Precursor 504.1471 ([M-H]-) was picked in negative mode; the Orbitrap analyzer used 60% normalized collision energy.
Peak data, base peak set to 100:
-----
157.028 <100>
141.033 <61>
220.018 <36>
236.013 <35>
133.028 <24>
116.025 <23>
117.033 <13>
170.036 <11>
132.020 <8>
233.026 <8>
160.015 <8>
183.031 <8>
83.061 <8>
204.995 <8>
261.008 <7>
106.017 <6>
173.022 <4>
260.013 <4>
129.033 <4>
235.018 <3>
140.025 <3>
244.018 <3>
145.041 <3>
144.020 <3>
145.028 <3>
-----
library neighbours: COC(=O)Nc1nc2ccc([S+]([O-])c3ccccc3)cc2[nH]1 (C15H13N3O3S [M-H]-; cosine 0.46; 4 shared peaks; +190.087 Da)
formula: C21H24FN7O5S
fragments: 261.008 C10H5N4O3S-; 244.018 C11H6N3O2S-; 160.015 C7H2N3O2-; 83.061 C4H7N2-
class: Benzene and substituted derivatives / Benzenesulfonyl compounds
smiles: CC(C)c1noc(C2CCN(c3ncnc(Nc4ccc(S(C)(=O)=O)cc4F)c3[N+](=O)[O-])CC2)n1
